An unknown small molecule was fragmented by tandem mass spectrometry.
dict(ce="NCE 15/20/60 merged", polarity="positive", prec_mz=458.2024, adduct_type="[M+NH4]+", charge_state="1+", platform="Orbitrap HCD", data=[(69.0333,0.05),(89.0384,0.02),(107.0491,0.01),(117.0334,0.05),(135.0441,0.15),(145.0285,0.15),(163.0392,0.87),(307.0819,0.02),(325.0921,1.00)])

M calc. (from [M+NH4]+): 458.2024 - 18.0338 = 440.1686 Da
How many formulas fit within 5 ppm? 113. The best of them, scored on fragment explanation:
C16H25N8O5P 0.0 ppm, 100%
C23H31ClFO3P +0.5 ppm, 100%
C21H28O10 +0.7 ppm, 99%
Tie-break: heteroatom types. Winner C21H28O10 (+0.7 ppm, RDBE 8); runner-up C16H25N8O5P needs more element kinds.
Identify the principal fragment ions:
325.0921 C15H17O8+, loss of C6H15NO2
163.0392 C9H7O3+, loss of C12H25NO7; caffeoyl acylium
145.0285 C9H5O2+, loss of C12H27NO8
135.0441 C8H7O2+, loss of C13H25NO8
69.0333 C4H5O+, loss of C17H27NO9
Assign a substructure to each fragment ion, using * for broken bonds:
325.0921 *C1OC(CO)C(O)C(O)C1OC(=O)C=Cc1ccc(O)c(O)c1
163.0392 *C(=O)C=Cc1ccc(O)c(O)c1
135.0441 *C=Cc1ccc(O)c(O)c1
69.0333 *CCCC(*)O
Class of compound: Hydroxycinnamic acids and derivatives
Assigned: Grandidentoside / C21H28O10 / C(O)C1OC(OC2CCCCC2O)C(OC(=O)C=Cc2ccc(O)c(O)c2)C(O)C1O
A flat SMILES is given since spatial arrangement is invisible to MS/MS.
